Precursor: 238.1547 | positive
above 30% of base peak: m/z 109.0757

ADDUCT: [M+H]+
FORMULA: C12H19N3O2
PRECURSOR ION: C12H20N3O2+
FRAGMENTS: 109.0757 C6H9N2+
GROUPS: carboxylic acid, tertiary amine, piperidine, pyrazole
SMILES: Cc1c(CN2CCCC(C(=O)O)C2)cnn1C
INSTRUMENT: Orbitrap ID-X
COLLISION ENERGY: NCE 20
